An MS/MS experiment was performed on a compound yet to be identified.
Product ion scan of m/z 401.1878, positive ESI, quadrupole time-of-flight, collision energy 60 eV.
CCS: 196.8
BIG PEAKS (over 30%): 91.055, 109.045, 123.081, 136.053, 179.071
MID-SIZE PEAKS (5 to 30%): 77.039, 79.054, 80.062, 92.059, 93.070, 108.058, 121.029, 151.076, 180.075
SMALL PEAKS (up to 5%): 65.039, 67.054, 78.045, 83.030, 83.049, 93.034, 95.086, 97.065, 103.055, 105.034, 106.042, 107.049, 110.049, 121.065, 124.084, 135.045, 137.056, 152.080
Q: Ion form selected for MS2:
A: [M+H]+
Q: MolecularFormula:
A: C22H25FN2O4
Q: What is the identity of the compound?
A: 1-[4-(3,5-dimethoxy-4-methylbenzoyl)piperazin-1-yl]-2-(4-fluorophenyl)ethan-1-one
Q: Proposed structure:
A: COc1cc(C(=O)N2CCN(C(=O)Cc3ccc(F)cc3)CC2)cc(OC)c1C
